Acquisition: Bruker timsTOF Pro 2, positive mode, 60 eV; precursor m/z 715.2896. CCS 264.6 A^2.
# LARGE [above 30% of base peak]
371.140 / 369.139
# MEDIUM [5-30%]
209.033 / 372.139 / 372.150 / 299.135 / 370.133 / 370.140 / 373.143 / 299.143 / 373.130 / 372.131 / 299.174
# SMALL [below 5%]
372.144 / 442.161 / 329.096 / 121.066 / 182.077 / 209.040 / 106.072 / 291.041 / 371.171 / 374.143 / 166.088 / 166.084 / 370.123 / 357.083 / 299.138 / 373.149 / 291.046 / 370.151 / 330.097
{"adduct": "[2M+Na]+", "formula": "C16H21F3N2O3", "smiles": "COc1ccc(C(=O)NC2CCC(C(F)(F)F)N(C)C2)c(OC)c1"}
